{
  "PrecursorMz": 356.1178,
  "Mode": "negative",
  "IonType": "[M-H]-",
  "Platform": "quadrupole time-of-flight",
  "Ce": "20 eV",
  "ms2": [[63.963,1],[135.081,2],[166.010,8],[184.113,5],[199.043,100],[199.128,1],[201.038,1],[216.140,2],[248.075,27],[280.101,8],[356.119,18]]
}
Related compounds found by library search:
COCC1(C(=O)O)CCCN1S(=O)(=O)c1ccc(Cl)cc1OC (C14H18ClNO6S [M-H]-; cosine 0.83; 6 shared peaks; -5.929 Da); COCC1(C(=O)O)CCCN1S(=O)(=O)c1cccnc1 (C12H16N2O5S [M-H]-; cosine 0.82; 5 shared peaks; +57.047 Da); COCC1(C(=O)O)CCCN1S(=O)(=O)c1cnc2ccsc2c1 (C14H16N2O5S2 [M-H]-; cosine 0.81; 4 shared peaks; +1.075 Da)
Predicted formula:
C16H23NO6S
Assigned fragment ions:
280.101 C14H18NO3S-, 248.075 C13H14NO2S-, 199.043 C9H11O3S-, 166.010 C8H6O2S-
Structure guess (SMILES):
COCCc1ccc(S(=O)(=O)N2CCCC2(COC)C(=O)O)cc1
